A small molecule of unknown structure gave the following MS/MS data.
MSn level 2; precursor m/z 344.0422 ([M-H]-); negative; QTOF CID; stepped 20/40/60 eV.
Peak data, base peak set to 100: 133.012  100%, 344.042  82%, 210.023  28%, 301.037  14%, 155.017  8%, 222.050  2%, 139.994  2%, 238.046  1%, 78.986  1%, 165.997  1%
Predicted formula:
C17H15NO3S2
Give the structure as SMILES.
CS(=O)(=O)c1ccc(CNC(=O)c2csc3ccccc23)cc1
Give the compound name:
N-[(4-methanesulfonylphenyl)methyl]-1-benzothiophene-3-carboxamide
